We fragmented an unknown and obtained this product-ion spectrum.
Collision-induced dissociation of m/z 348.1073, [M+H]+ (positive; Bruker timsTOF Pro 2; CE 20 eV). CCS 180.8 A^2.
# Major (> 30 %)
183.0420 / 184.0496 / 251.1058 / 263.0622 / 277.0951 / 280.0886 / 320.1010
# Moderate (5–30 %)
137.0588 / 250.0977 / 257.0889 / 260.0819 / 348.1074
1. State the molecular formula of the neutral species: C16H12F3N5O
2. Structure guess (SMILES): O=C(NC1(C(F)(F)F)CCc2ccccc21)c1ccn2nnnc2c1
